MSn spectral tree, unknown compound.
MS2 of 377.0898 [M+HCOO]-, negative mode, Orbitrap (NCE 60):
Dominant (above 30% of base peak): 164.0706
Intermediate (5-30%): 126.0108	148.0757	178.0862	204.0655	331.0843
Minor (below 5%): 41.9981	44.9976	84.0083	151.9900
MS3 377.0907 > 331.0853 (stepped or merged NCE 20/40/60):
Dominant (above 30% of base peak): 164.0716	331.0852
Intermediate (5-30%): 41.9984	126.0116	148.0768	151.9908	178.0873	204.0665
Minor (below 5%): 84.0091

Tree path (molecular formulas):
C18H18ClN2O5- -(CH2O2)-> C17H16ClN2O3-
- Identify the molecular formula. C17H17ClN2O3
- Structural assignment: O=C(CN1C(=O)C2C3CCC(C3)C2C1=O)Nc1cccc(Cl)c1
